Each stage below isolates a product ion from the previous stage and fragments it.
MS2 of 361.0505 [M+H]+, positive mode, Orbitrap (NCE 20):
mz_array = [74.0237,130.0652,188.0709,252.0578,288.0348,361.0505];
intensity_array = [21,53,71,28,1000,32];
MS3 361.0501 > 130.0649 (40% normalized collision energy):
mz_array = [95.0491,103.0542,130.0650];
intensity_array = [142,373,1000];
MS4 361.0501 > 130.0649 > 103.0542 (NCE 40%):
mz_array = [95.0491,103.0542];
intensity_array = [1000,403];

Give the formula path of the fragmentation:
C18H15Cl2N2O2+ -(C9H7Cl2NO2)-> C9H8N+ -(CHN)-> C8H7+
Question: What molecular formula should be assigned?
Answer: C18H14Cl2N2O2
Question: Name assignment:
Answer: GNF-Pf-4188
Question: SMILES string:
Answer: O=C(O)C1Cc2c([nH]c3ccccc23)C(c2ccc(Cl)cc2Cl)N1
